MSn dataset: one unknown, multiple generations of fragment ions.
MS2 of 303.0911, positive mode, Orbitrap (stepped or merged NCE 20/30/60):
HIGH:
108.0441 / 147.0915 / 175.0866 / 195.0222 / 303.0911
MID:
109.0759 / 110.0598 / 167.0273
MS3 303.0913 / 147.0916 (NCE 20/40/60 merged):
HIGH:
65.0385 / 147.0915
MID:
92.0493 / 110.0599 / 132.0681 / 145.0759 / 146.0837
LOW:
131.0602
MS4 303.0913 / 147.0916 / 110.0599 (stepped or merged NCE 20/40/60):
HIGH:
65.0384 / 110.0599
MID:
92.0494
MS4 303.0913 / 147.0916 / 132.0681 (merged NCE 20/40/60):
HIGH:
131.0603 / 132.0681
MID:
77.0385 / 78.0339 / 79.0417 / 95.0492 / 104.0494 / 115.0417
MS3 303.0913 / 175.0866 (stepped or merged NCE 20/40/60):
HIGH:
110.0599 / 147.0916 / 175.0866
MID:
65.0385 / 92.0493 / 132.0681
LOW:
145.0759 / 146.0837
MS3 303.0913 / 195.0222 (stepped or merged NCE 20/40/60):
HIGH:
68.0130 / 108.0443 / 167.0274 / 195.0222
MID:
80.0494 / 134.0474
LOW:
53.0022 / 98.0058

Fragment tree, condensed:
C14H15N4O2S+, minus C5H4N2O2S gives C9H11N2+, minus CH3 gives C8H8N2+
C14H15N4O2S+, minus C4H4N2OS gives C10H11N2O+
C14H15N4O2S+, minus C6H8N2 gives C8H7N2O2S+
Question: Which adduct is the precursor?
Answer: [M+H]+
Question: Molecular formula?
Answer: C14H14N4O2S
Question: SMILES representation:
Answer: Cc1ccnc(NC(=O)CC2CSc3nccc(=O)n32)c1
